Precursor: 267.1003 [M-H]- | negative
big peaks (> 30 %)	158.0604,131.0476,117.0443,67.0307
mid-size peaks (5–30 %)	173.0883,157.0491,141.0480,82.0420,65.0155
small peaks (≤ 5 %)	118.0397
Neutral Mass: 268.1073
Candidate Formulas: C13H12N6O (+1.2 ppm), C10H13FN6O2 (-3.1 ppm), C12H16N2O5 (+6.2 ppm), C7H17ClN6O3 (+9.4 ppm); 26 CHNOPSFCl formulas within 10 ppm
Formula: C13H12N6O
Precursor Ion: C13H11N6O-
Fragments: 157.0491 C8H5N4-; 67.0307 C3H3N2-; 65.0155 C3HN2-
Groups: amide; benzene ring; pyrazole
Smiles: Cn1cnc(-c2cccc(NC(=O)c3cc[nH]n3)c2)n1
Instrument: Bruker timsTOF Pro 2
Collision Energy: 60 eV
Ccs: 169.7
